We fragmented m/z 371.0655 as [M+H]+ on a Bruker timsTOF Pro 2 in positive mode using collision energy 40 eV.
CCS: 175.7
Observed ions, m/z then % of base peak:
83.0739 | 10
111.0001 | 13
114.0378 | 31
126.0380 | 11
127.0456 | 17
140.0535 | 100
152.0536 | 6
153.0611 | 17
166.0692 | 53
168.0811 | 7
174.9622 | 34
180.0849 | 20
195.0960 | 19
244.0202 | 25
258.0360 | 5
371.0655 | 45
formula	C16H19ClN2O2S2
smiles	s1c(C2CCCN(S(=O)(=O)c3ccccc3Cl)C2)nc(C)c1C
